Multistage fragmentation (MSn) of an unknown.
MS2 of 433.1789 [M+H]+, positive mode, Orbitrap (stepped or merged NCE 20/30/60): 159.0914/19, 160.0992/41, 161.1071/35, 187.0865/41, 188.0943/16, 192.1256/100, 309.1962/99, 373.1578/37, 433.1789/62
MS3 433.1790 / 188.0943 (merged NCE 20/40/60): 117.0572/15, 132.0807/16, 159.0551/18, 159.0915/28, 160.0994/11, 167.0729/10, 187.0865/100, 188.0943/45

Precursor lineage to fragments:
C22H29N2O5S+, minus C11H17O4S gives C11H12N2O+
- Formula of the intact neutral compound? C22H28N2O5S
- Proposed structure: CCCOc1ccc(S(=O)(=O)Nc2ccc3c(c2)N(C(=O)COC)CCC3)cc1C
